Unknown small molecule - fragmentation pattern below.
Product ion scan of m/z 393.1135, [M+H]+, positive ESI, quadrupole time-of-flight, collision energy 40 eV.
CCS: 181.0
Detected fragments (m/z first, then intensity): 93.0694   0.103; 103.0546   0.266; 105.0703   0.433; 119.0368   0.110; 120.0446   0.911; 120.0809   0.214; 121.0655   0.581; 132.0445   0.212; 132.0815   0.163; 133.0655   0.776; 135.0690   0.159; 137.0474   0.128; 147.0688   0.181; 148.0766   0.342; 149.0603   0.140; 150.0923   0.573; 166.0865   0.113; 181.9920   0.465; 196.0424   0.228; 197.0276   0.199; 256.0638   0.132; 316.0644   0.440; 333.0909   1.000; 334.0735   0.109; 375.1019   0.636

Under [M+H]+, neutral M equals 393.1135 - 1.0073 = 392.1062 Da.
Taking C18H20N2O6S from the 177 candidates at 10 ppm (+5.1 ppm error, RDBE 10).
What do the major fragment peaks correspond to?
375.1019 C18H19N2O5S+, loss of water (H2O)
333.0909 C16H17N2O4S+, loss of C2H4O2
316.0644 C16H14NO4S+, loss of C2H7NO2
181.9920 C7H4NO3S+, loss of C11H17NO3
150.0923 C9H12NO+, loss of C9H9NO5S
133.0655 C9H9O+, loss of C9H12N2O5S
121.0655 C8H9O+, loss of C10H12N2O5S; methoxybenzyl
120.0446 C7H6NO+, loss of C11H15NO5S
105.0703 C8H9+, loss of C10H12N2O6S
Substructure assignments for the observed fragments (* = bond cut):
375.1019 *C(=O)c1ccc(NS(=O)(=O)c2cc(CCNC(C)=O)ccc2OC)cc1
316.0644 *CCc1ccc(OC)c(S(=O)(=O)Nc2ccc(C(*)=O)cc2)c1
181.9920 *C(=O)c1ccc(NS(*)(=O)=O)cc1
150.0923 *NCCc1ccc(OC)c(*)c1
Record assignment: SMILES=N(CCc1ccc(OC)c(S(=O)(=O)Nc2ccc(C(=O)O)cc2)c1)C(C)=O; formula=C18H20N2O6S
